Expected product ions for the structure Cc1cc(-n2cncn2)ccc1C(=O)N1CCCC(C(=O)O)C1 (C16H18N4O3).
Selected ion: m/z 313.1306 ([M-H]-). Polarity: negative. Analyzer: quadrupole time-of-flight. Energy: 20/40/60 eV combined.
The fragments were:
mz,intensity,formula
68.026,74,C2H2N3-
130.054,90,
131.061,166,
157.065,71,C11H9O-
158.072,585,C9H8N3-
269.142,999,C15H17N4O-
313.131,637,C16H17N4O3-
